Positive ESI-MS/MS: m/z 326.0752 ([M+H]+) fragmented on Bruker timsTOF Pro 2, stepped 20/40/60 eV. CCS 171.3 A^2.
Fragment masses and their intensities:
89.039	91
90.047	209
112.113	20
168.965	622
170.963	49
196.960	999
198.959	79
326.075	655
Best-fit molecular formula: C15H20BrNO2. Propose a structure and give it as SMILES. Cc1cc(Br)cc(C(=O)N2CCC(C)(CO)CC2)c1.
